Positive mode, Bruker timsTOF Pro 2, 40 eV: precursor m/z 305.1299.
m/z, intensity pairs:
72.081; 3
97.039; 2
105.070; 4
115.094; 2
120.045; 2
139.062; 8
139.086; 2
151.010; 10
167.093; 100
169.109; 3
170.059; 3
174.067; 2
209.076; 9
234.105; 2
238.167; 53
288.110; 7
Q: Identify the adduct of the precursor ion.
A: [M+Na]+
Q: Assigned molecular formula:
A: C14H22N2O2S
Q: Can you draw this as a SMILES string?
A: Cc1nscc1C(=O)NCC1CCOC1C(C)(C)C
